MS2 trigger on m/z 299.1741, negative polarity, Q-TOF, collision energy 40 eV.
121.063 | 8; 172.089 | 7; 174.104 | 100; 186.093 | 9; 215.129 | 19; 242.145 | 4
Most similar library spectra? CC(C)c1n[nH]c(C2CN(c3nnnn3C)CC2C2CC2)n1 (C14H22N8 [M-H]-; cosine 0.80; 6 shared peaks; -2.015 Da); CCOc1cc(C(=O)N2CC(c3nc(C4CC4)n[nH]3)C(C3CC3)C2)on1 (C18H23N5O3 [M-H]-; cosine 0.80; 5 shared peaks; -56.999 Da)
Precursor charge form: [M-H]-
Enter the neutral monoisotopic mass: 300.1811
Possible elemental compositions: C16H23F3N2 (+0.1 ppm), C14H20N8 (+0.9 ppm), C13H24N4O4 (+5.4 ppm), C14H25FN4S (+9.9 ppm); 15 CHNOPSFCl formulas within 10 ppm
Provide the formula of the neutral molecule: C14H20N8
State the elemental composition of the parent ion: C14H19N8-
Functional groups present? pyrrolidine
Write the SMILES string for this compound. Cn1nnnc1N1CC(c2nc(C3CC3)n[nH]2)C(C2CC2)C1
